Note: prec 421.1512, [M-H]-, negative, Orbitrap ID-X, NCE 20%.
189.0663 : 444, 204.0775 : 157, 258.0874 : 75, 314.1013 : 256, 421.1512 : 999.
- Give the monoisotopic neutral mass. 422.1590
- What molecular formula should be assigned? C22H22N4O5
- Assign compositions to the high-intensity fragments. 258.0874 C13H12N3O3-; 204.0775 C10H10N3O2-
- Identify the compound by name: N-{5-[1-(4-methoxyphenyl)-5-oxopyrrolidin-3-yl]-1,3,4-oxadiazol-2-yl}-2-(4-methylphenoxy)acetamide
- Candidate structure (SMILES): COc1ccc(N2CC(c3nnc(NC(=O)COc4ccc(C)cc4)o3)CC2=O)cc1
